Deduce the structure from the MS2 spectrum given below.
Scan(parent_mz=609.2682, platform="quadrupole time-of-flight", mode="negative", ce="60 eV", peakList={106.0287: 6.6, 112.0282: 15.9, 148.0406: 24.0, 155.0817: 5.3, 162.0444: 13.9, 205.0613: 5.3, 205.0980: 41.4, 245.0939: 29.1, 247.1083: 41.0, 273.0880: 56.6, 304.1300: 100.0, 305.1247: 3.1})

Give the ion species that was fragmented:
[2M-H]-
Deduce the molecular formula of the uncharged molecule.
C15H19N3O4
Structure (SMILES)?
CCCN(CC(=O)NC)C(=O)c1ccc2c(c1)NC(=O)CO2
Proper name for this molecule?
N-methyl-2-[1-(3-oxo-3,4-dihydro-2H-1,4-benzoxazin-6-yl)-N-propylformamido]acetamide
